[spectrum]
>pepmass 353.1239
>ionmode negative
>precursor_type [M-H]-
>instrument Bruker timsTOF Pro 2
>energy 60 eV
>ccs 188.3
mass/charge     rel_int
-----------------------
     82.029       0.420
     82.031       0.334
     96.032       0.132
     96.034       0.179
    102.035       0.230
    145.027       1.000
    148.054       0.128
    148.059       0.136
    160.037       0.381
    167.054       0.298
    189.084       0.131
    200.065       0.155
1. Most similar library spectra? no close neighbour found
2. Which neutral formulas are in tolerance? C16H17F3N4O2 (+2.3 ppm), C16H26ClF2O2P (-4.3 ppm), C13H24ClFN4O2S (+5.4 ppm); 83 CHNOPSFCl formulas within 10 ppm
3. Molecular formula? C16H17F3N4O2
4. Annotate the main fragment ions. 189.084 C11H10FN2-, 160.037 C7H5F3N-, 145.027 C7H4F3-, 102.035 C7H4N-, 96.032 C4H4N2O-, 82.029 C4H4NO-
5. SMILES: n1oc(C)cc1NC(=O)N1CCN(c2ccc(C(F)(F)F)cc2)CC1
